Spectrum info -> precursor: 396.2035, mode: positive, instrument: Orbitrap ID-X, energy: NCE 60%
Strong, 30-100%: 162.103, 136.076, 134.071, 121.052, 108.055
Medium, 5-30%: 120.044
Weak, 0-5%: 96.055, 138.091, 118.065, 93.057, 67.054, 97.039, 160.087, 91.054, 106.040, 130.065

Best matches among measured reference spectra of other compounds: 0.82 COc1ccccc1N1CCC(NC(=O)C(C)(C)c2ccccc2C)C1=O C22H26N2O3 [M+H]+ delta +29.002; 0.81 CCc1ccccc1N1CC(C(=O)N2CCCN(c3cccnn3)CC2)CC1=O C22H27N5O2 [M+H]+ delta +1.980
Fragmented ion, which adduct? [M+H]+
How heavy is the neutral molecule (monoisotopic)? 395.1957
Candidate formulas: C13H27ClFN9O2 (+0.5 ppm), C20H33Cl2F2N (+1.0 ppm), C21H25N5O3 (+1.2 ppm), C16H26ClN9O (+3.4 ppm), C11H23F6N9 (-4.6 ppm); 32 CHNOPSFCl formulas within 5 ppm
Elemental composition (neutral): C21H25N5O3
Formula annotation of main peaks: 162.103 C9H12N3+; 136.076 C8H10NO+; 134.071 C7H8N3+; 121.052 C7H7NO+; 108.055 C5H6N3+
Functional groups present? amide, lactam, methoxy, benzene ring, piperidine, pyrimidine
Proposed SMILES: COc1ccccc1N1CC(C(=O)NC2CCCN(c3ncccn3)C2)CC1=O
